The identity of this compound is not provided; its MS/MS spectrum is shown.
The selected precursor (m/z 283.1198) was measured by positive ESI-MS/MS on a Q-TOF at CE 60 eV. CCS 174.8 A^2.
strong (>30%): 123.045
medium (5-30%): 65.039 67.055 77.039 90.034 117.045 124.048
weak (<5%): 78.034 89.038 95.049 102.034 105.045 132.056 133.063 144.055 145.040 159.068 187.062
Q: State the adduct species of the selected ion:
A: [M+H]+
Q: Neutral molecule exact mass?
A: 282.1117
Q: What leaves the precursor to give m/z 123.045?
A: C8H8N4
Q: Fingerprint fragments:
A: 77.039 = phenyl
Q: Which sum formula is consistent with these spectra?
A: C15H14N4O2
Q: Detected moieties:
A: amide, benzene ring, furan
Q: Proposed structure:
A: Cc1cc(C)c(C(=O)Nc2cccc(-c3nnc[nH]3)c2)o1
Q: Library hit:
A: 3,5-dimethyl-N-[3-(4H-1,2,4-triazol-3-yl)phenyl]furan-2-carboxamide
